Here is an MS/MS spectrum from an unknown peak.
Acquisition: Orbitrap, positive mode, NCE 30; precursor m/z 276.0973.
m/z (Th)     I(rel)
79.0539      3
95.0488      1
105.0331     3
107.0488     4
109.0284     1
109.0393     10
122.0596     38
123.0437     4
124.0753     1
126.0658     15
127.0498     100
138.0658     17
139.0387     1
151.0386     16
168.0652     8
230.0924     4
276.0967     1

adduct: [M+H]+
formula: C13H13N3O4
smiles: Cc1ncc(C(=O)N2CCc3occc3C2C(=O)O)[nH]1
